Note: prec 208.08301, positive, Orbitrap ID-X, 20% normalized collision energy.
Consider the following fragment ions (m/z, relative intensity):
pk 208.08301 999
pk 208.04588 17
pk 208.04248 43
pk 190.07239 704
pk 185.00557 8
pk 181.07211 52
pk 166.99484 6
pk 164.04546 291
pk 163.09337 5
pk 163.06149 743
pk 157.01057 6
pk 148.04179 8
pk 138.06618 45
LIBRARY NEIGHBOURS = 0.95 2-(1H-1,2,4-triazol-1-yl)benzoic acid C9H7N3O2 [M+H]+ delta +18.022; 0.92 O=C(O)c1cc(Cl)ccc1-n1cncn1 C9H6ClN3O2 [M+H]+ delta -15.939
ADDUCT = [M+H]+
FORMULA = C8H9N5O2
FRAGMENTS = 190.07239 C8H8N5O+
NEUTRAL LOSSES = H2O (water) to 190.07239
SMILES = Cc1nn(C)c(-n2cncn2)c1C(=O)O
